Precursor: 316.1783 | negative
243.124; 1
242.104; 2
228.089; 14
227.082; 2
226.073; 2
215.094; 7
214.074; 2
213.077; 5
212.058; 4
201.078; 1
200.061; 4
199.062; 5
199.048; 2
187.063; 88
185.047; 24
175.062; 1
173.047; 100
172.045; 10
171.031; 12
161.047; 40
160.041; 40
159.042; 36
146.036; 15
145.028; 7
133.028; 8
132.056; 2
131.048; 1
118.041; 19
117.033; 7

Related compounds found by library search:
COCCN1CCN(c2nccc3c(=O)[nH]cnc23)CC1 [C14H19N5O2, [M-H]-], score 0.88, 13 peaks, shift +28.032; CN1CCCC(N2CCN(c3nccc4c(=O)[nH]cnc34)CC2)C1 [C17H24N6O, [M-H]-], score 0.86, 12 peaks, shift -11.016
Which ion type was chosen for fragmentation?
[M-H]-
Candidate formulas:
C16H23N5O2 (+1.3 ppm), C16H31NOS2 (+2.7 ppm), C13H27ClF3N3 (+3.2 ppm), C10H25F2N5O4 (-5.9 ppm); 15 CHNOPSFCl formulas within 10 ppm
Give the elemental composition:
C16H23N5O2
Annotated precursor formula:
C16H22N5O2-
Which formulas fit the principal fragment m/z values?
228.089 C11H10N5O-; 187.063 C9H7N4O-; 185.047 C9H5N4O-; 173.047 C8H5N4O-; 171.031 C8H3N4O-; 161.047 C7H5N4O-; 146.036 C7H4N3O-; 118.041 C6H4N3-
SMILES:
CCC1CN(c2nccc3c(=O)[nH]cnc23)CCN1CCOC
Instrument:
Bruker timsTOF Pro 2
CE:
60 eV
CCS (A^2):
182.8
